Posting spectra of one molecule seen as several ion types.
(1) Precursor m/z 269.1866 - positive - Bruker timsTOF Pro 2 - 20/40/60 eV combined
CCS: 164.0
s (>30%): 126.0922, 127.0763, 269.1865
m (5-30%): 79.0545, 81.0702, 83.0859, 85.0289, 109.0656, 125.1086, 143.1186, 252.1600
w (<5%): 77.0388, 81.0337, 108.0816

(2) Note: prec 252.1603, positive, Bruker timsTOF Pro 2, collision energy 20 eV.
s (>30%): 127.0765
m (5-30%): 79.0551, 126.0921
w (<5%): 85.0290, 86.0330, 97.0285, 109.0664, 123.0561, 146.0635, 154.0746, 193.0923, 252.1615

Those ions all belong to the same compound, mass 268.1793 from 269.1866 as [M+H]+, 268.1796 from 252.1603 as [M+H-NH3]+.
formula	C14H24N2O3
fragments	from the [M+H-NH3]+ precursor, 127.0765 C7H11O2+, 126.0921 C7H12NO+, 79.0551 C6H7+
smiles	NC(=O)C1CCCC(NC(=O)CCC2CCCO2)C1
